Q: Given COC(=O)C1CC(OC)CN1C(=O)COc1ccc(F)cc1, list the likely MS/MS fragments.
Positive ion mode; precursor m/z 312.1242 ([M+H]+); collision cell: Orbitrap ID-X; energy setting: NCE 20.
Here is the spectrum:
[100.076,8%](C5H10NO+) [125.040,3%](C7H6FO+) [172.097,6%](C8H14NO3+)
[192.082,7%](C11H11FNO+) [224.108,20%](C12H15FNO2+) [252.103,100%](C13H15FNO3+)
[280.098,2%](C14H15FNO4+) [312.124,12%](C15H19FNO5+)
